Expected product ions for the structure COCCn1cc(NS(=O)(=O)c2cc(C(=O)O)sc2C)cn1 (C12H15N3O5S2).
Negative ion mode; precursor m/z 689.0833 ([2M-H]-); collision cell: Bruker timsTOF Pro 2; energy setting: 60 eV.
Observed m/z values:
m/z 300.048; 1.00 C11H14N3O3S2- / 236.086; 0.03 / 204.045; 0.05 C6H10N3O3S- / 160.973; 0.45 C5H5O2S2- / 159.966; 0.08 / 140.082; 0.03 C6H10N3O- / 97.012; 0.05 C5H5S- / 96.004; 0.05 C5H4S-.
Collision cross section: 233.7
